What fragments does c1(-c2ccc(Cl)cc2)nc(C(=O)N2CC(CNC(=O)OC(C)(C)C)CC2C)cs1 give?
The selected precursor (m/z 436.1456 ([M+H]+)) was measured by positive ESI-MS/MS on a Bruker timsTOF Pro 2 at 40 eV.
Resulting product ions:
n | Mass | RA [%]
:--- | :--- | :---
1 | 81.0700 | 19
2 | 141.1029 | 14
3 | 221.9778 | 100
4 | 251.0042 | 15
5 | 319.0669 | 24
6 | 336.0934 | 15
CCS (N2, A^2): 206.7
